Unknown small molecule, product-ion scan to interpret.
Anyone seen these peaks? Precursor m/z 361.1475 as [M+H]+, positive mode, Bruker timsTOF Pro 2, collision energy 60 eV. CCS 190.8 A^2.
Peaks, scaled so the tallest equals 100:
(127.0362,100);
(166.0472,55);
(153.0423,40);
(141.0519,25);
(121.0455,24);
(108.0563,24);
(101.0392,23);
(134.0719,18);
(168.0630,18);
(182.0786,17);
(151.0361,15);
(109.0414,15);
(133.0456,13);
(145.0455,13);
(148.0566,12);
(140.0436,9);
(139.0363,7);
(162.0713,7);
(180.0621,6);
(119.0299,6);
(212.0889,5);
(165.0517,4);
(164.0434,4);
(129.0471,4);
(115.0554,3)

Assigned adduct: [M+H]+. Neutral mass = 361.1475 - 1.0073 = 360.1402 Da.
Formula: C18H18F2N4O2, +1.2 ppm, RDBE 11 (one of 87 candidates at 10 ppm).
Diagnostic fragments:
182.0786 C10H10F2N+, loss of C8H9N3O2
168.0630 C9H8F2N+, loss of C9H11N3O2
166.0472 C9H6F2N+, loss of C9H13N3O2
141.0519 C8H7F2+, loss of C10H12N4O2
127.0362 C7H5F2+, loss of C11H14N4O2
The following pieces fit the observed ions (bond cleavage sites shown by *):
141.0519 *CC(*)c1ccc(F)cc1F
127.0362 *C(*)c1ccc(F)cc1F
What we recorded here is 2-(2,4-difluorophenyl)-4-{[3-(1-methyl-1H-pyrazol-4-yl)-1,2-oxazol-5-yl]methyl}morpholine, with formula C18H18F2N4O2 and SMILES Cn1cc(-c2cc(CN3CCOC(c4ccc(F)cc4F)C3)on2)cn1.
The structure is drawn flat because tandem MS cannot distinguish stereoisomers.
